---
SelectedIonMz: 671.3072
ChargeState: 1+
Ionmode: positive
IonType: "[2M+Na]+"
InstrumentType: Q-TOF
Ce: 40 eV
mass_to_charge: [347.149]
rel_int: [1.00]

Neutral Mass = 324.1586
Formula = C18H20N4O2
Precursor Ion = C36H40N8NaO4+
